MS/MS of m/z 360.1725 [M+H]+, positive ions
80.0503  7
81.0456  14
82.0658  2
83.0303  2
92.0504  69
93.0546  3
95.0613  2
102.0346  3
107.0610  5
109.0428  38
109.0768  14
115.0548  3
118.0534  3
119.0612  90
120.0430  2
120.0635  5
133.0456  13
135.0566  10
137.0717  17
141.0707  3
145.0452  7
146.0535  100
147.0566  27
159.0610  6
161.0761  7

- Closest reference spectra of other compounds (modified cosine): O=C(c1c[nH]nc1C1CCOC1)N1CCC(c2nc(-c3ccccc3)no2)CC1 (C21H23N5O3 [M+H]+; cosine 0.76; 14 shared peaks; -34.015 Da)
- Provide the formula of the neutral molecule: C19H22FN3O3
- Which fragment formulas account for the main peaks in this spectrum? 161.0761 C11H10F+, 133.0456 C9H6F+, 109.0428 C7H6F+
- In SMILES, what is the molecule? c1(CC2(O)CC(NC(=O)c3c[nH]nc3C3CCOC3)C2)cccc(F)c1
- Instrument: Bruker timsTOF Pro 2
- Which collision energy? 60 eV
- CCS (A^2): 189.5
